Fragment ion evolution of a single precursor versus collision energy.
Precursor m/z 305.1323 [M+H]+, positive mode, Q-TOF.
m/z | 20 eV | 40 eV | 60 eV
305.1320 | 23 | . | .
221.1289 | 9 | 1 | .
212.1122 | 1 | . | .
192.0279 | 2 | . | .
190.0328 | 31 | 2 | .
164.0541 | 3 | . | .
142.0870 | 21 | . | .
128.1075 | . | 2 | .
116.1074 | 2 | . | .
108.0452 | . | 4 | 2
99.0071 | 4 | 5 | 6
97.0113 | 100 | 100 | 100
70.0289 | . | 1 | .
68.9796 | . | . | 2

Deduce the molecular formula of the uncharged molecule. C16H20N2O2S
What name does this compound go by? 2,2-dimethyl-4-{1-[(thiophen-2-yl)methyl]-1H-pyrrole-2-carbonyl}morpholine
Canonical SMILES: c1ccc(Cn2cccc2C(=O)N2CCOC(C)(C)C2)s1
